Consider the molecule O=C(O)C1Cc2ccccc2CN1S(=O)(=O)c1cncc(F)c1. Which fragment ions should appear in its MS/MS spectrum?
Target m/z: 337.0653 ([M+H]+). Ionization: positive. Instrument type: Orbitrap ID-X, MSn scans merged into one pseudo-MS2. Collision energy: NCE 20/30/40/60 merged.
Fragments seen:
77.0385:7[C6H5+] 95.0491:8 97.0319:3 98.0399:3[C5H5FN+] 103.0541:28[C8H7+] 130.0650:100[C9H8N+] 176.0706:52[C10H10NO2+] 337.0661:2[C15H14FN2O4S+]
